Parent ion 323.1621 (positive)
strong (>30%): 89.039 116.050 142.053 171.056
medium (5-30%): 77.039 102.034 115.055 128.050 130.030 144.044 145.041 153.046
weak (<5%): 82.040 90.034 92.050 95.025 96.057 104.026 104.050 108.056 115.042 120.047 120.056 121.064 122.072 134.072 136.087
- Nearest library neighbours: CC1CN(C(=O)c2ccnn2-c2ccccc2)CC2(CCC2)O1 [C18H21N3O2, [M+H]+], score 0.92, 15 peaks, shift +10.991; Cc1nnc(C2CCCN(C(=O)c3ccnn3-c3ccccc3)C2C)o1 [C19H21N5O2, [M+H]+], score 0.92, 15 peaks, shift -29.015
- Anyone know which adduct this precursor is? [M+H]+
- Which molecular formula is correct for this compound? C17H18N6O
- What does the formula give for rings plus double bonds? 12
- Structural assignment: O=C(c1ccnn1-c1ccccc1)N1CCCC(c2nnc[nH]2)C1
- Instrument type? Bruker timsTOF Pro 2
- Collision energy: 60 eV
- Collision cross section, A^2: 171.9
